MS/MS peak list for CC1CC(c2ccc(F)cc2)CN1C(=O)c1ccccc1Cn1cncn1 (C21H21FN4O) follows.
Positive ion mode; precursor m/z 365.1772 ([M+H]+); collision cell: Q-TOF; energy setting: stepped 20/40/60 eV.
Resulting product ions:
less abundant [5 to 30%]:
91.055 [C7H7+] 109.045 [C7H6F+] 134.060 [C8H8NO+] 146.061 [C9H8NO+] 160.076 [C10H10NO+] 186.067 [C10H8N3O+] 254.098 [C16H13FNO+]
abundant [over 30%]:
296.146 [C19H19FNO+]
Ion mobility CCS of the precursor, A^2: 196.1
